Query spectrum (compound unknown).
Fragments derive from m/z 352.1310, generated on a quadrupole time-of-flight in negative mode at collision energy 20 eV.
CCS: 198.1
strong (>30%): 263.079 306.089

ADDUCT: [M-H]-
NEUTRAL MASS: 353.1376
PRECURSOR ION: C19H18N3O4-
FRAGMENTS: 306.089 C17H12N3O3-
NEUTRAL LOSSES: C2H6O (ethanol) to 306.089
FORMULA: C19H19N3O4
RDBE: 12
GROUPS: amide, carbamate, benzene ring, pyridine, furan
SMILES: CCOC(=O)NCC(=O)NC(c1cccnc1)c1cc2ccccc2o1
